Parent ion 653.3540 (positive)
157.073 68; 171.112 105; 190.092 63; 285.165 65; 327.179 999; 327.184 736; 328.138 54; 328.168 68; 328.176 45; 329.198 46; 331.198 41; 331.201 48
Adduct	[2M+H]+
Neutral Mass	326.1743
Formula	C18H22N4O2
Smiles	C1CCC(C(=O)NCc2ncc(-c3ccccc3)[nH]2)CN1C(C)=O
Instrument	Bruker timsTOF Pro 2
Collision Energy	40 eV
